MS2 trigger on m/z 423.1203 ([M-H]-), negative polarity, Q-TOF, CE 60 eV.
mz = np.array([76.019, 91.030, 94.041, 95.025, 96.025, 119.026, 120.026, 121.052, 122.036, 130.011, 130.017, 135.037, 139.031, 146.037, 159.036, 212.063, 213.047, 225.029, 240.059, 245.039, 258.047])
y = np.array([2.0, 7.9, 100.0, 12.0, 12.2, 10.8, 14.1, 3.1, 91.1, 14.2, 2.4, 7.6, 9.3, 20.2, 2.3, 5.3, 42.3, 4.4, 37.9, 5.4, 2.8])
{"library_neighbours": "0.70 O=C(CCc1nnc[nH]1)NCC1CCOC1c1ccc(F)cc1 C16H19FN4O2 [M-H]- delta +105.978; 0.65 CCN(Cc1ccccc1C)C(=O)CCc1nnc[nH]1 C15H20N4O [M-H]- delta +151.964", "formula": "C18H16F4N6O2", "smiles": "O=C(CCc1nnc[nH]1)N1CCC(c2nc(-c3ccc(F)cc3)no2)(C(F)(F)F)C1"}
